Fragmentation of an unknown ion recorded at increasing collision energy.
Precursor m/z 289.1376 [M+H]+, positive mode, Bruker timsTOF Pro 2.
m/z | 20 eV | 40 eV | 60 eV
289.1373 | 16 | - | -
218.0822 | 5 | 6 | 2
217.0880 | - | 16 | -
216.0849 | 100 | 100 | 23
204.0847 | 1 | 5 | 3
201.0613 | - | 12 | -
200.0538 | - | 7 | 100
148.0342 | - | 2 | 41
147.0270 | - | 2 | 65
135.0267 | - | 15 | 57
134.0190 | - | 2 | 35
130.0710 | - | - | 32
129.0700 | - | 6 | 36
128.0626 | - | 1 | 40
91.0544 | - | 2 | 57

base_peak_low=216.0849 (C13H14NS+); base_peak_high=200.0538 (C12H10NS+)
Annotated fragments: 216.0849 C13H14NS+; 201.0613 C12H11NS+; 200.0538 C12H10NS+. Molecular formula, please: C16H20N2OS. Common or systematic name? N-[2-(5-ethyl-4-phenyl-1,3-thiazol-2-yl)ethyl]-N-methylacetamide. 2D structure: c1cccc(-c2nc(CCN(C)C(C)=O)sc2CC)c1.
